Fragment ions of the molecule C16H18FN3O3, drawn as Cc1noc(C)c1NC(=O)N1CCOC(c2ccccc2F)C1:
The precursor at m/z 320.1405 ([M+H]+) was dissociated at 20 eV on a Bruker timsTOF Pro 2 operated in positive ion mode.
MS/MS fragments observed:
70.029 6
72.045 10
139.054 10
164.087 6
180.082 7
182.098 100
192.082 3
208.077 56
277.132 3
279.114 4
320.141 16
CCS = 176.3
